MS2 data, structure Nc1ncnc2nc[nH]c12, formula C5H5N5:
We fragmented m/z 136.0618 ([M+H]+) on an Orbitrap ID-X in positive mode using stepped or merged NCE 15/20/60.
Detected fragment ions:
Intense: 136.0617 [C5H6N5+]
Moderate: 119.0352 [C5H3N4+]; 92.0242; 67.0289
Faint: 94.0399
